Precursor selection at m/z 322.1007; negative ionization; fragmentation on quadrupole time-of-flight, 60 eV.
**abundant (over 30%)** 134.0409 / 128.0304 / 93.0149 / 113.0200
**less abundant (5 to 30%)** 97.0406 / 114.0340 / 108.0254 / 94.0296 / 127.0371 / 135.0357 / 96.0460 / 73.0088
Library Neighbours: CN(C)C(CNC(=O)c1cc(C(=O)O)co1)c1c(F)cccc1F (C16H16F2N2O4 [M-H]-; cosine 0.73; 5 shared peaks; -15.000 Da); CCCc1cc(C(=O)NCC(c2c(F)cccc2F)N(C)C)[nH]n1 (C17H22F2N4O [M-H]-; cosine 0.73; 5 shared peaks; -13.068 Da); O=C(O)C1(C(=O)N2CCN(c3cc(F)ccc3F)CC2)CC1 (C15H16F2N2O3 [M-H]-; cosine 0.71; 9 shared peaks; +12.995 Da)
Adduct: [M-H]-
Formula: C15H15F2N3O3
Name: 2-{[4-(2,5-difluorophenyl)piperazin-1-yl]methyl}-1,3-oxazole-4-carboxylic acid
Smiles: O=C(O)c1coc(CN2CCN(c3cc(F)ccc3F)CC2)n1
